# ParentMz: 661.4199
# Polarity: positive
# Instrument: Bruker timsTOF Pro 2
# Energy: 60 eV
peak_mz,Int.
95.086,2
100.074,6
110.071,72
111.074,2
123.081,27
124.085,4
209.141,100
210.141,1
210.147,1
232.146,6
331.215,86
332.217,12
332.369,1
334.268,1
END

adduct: [2M+H]+
formula: C18H26N4O2
groups: amide; methoxy; pyrrolidine
smiles: COC1CC(c2nnc3n2CCC3)N(C(=O)C=C2CCCCC2)C1
